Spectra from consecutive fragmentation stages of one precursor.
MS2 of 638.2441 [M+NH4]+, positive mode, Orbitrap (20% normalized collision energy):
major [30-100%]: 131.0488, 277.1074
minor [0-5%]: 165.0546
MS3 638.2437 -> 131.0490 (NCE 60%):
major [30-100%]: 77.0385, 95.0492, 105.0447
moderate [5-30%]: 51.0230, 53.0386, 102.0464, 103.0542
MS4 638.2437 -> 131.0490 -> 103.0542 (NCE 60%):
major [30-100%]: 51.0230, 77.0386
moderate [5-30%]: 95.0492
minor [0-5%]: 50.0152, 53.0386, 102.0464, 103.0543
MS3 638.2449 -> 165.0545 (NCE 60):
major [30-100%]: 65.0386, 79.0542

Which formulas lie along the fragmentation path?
C30H40NO14+ -(C21H33NO13)-> C9H7O+ -(CO)-> C8H7+
C30H40NO14+ -(C21H31NO11)-> C9H9O3+
Question: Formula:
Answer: C30H36O14
Question: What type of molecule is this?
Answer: Lipids and lipid-like molecules > Prenol lipids > Terpene glycosides
Question: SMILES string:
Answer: CC1=CC(=O)C2(OC3OC(C)C(O)C(OC(=O)C=Cc4ccccc4)C3O)C=COC(OC3OC(CO)C(O)C(O)C3O)C12
